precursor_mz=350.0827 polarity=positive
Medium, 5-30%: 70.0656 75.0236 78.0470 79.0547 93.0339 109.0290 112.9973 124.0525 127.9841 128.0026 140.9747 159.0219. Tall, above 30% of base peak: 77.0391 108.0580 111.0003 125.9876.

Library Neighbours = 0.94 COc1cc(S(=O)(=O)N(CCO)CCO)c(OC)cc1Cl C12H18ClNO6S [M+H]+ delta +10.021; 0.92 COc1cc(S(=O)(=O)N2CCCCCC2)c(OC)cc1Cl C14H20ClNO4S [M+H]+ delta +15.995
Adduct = [M+H]+
Neutral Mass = 349.0751
Formula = C14H20ClNO5S
Rdbe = 5
Smiles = COc1cc(S(=O)(=O)N2CC(C)OC(C)C2)c(OC)cc1Cl
Name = 4-(4-chloro-2,5-dimethoxybenzenesulfonyl)-2,6-dimethylmorpholine
Instrument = Bruker timsTOF Pro 2
Collision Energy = 60 eV
Ccs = 175.4
